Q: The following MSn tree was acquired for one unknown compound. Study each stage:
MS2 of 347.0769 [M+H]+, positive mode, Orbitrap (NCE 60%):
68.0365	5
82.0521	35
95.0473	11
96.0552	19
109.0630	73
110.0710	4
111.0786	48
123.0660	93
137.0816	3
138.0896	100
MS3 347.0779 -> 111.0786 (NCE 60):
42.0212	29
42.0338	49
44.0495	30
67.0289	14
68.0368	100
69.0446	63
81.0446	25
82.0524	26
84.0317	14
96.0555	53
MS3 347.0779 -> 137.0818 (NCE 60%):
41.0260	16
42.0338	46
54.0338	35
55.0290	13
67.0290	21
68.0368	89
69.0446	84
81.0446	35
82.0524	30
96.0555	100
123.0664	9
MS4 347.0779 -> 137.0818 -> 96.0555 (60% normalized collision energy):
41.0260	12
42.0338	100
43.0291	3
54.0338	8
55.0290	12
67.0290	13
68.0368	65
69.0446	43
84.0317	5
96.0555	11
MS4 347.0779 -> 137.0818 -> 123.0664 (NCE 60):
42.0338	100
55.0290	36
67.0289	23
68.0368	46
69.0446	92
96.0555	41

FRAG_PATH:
C13H14F3N4O2S+ -(C7H5F3O2S)-> C6H9N4+ -(C2H3N)-> C4H6N3+
C13H14F3N4O2S+ -(C7H5F3O2S)-> C6H9N4+ -(CH2)-> C5H7N4+
FORMULA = C13H13F3N4O2S
SMILES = CN(C)c1ncc(NS(=O)(=O)c2cccc(C(F)(F)F)c2)cn1
